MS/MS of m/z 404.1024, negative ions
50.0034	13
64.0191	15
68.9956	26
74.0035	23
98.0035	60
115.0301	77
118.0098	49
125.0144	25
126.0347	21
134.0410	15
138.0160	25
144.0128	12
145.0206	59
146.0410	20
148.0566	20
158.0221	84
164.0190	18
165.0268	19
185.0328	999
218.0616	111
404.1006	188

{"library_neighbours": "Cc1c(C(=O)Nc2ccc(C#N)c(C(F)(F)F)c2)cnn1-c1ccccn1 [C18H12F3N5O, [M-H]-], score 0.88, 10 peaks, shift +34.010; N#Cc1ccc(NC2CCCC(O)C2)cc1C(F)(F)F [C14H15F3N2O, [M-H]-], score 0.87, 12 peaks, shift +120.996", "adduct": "[M-H]-", "neutral_mass": "405.1100", "formula": "C20H15F4N3O2", "precursor_ion": "C20H14F4N3O2-", "groups": "amide; alcohol; nitrile; benzene ring; indole; trifluoromethyl; aryl fluoride", "name": "(R)-UT-155", "smiles": "CC(O)(Cn1ccc2cc(F)ccc21)C(=O)Nc1ccc(C#N)c(C(F)(F)F)c1", "instrument": "Orbitrap ID-X, MSn scans merged into one pseudo-MS2", "collision_energy": "stepped or merged NCE 20/30/40/60"}
